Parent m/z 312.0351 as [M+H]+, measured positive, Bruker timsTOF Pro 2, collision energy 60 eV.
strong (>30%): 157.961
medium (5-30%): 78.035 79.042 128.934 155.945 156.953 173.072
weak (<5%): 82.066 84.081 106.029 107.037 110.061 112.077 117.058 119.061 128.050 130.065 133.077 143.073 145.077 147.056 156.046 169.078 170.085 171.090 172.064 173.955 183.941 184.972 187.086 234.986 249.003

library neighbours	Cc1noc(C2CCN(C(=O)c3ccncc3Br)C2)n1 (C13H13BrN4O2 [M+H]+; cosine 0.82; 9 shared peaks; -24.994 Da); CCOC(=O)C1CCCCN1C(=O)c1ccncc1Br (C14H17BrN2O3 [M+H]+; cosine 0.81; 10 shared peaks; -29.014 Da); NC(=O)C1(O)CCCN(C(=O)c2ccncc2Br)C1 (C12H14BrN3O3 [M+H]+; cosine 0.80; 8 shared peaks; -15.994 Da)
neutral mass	311.0269
formula	C12H14BrN3O2
fragments	184.972 C6H6BrN2+; 173.072 C10H9N2O+; 157.961 C5H5BrN+; 156.953 C5H4BrN+; 155.945 C5H3BrN+; 145.077 C9H9N2+; 79.042 C5H5N+; 78.035 C5H4N+
smiles	CC1CN(C(=O)c2ccncc2Br)CC1C(N)=O
name	(3S,4S)-1-(3-bromopyridine-4-carbonyl)-4-methylpyrrolidine-3-carboxamide
